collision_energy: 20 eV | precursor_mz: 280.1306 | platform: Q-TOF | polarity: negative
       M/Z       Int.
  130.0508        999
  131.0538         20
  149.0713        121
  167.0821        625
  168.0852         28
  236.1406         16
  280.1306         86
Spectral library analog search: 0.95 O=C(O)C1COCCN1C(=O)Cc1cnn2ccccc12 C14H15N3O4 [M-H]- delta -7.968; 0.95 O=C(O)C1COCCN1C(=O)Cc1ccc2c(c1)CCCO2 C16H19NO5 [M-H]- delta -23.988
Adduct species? [M-H]-
Which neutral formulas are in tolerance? C13H19N3O4 (+1.1 ppm), C10H20FN3O5 (-2.9 ppm), C8H20ClN7O2 (+4.2 ppm), C12H22F2NO2P (+8.0 ppm), C11H18F3N3O2 (+9.8 ppm); 16 CHNOPSFCl formulas within 10 ppm
Molecular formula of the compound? C13H19N3O4
Peak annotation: 149.0713 C8H9N2O-, 130.0508 C5H8NO3-
Structure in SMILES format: C1(C(=O)O)COCCN1C(=O)Cc1c(C)nn(C)c1C
